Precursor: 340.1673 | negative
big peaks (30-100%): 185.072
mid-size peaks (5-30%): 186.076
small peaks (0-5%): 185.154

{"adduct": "[M-H]-", "candidate_formulas": "C14H26F3N3OS (-0.9 ppm), C19H23N3O3 (+1.9 ppm), C14H23F4N3O2 (+5.7 ppm), C14H32ClN3S2 (+5.7 ppm), C24H23NO (-9.9 ppm); 41 CHNOPSFCl formulas within 10 ppm", "formula": "C19H23N3O3", "fragments": "185.072 C11H9N2O-", "smiles": "CC(C)(C)CC(=O)NCC(=O)Nc1cnccc1Oc1ccccc1", "instrument": "Bruker timsTOF Pro 2", "collision_energy": "20 eV", "ccs": "183.8"}
